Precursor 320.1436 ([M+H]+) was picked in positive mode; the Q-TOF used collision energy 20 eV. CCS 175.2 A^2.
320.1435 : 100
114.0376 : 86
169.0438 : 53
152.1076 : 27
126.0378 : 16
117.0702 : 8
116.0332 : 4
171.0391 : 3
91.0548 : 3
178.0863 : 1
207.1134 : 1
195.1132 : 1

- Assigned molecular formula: C16H21N3O2S
- Assigned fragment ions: 169.0438 C7H9N2OS+, 152.1076 C9H14NO+, 126.0378 C6H8NS+, 117.0702 C9H9+, 114.0376 C5H8NS+
- Indicative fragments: 91.0548 = benzyl/tropylium
- Compound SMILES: Cc1nc(C)c(CNC(=O)NC(CO)Cc2ccccc2)s1
